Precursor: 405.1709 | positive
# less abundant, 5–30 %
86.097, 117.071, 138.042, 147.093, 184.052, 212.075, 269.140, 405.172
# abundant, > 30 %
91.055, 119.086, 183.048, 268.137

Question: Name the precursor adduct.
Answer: [M+H]+
Question: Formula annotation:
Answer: C18H24N6O3S
Question: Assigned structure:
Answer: CC(C)CC(NS(=O)(=O)c1ccc(C(C)C)cc1)c1nc(-c2nnc[nH]2)no1
Question: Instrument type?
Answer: Bruker timsTOF Pro 2
Question: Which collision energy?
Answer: stepped 20/40/60 eV
Question: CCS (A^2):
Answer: 211.0
